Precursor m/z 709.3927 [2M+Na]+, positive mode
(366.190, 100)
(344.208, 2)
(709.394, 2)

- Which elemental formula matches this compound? C18H25N5O2
- What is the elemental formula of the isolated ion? C36H50N10NaO4+
- Peak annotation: 366.190 C18H25N5NaO2+
- Which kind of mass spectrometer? Bruker timsTOF Pro 2
- Collision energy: 20/40/60 eV combined
- CCS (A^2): 268.6
